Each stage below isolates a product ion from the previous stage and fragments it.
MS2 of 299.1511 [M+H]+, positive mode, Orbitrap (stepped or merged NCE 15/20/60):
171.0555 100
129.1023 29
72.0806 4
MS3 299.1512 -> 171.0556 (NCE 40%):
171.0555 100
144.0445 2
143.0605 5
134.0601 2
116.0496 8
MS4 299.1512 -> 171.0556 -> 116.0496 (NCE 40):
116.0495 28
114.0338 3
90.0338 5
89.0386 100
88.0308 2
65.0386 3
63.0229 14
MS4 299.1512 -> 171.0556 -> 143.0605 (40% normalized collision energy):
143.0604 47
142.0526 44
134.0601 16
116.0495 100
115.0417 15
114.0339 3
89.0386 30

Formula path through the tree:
C16H19N4O2+ -(C6H12N2O)-> C10H7N2O+ -(C2HNO)-> C8H6N+
C16H19N4O2+ -(C6H12N2O)-> C10H7N2O+ -(CO)-> C9H7N2+
Question: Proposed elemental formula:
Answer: C16H18N4O2
Question: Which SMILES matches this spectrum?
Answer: O=C(NCC(=O)N1CCCC1)Nc1ccc2cnccc2c1
